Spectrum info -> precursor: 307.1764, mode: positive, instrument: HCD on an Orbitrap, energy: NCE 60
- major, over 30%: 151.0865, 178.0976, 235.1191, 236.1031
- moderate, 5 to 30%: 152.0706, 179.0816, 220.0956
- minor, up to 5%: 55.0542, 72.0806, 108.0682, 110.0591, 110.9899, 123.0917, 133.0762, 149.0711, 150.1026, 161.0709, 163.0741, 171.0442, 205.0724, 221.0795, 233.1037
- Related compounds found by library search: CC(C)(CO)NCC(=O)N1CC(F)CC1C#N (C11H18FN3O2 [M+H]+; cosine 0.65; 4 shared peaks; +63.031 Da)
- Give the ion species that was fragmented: [M+H]+
- Exact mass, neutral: 306.1692
- What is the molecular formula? C15H22N4O3
- Best-matching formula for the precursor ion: C15H23N4O3+
- Fragment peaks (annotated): 235.1191 C11H15N4O2+, 178.0976 C9H12N3O+, 55.0542 C4H7+
- SMILES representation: Cn1c(=O)c2c(NC(CC)CO)c(CC)cnc2n(C)c1=O
